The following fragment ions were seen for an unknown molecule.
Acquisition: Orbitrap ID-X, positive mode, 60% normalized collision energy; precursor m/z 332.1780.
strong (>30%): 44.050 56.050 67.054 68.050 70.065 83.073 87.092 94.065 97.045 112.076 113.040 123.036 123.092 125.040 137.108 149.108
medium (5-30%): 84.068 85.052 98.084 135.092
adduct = [M+H]+
fragments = 125.040 C7H6FO+, 123.092 C7H11N2+, 97.045 C6H6F+
formula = C18H22FN3O2
smiles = N#CC1CCC(N2CCN(C(=O)COc3ccc(F)cc3)CC2)C1
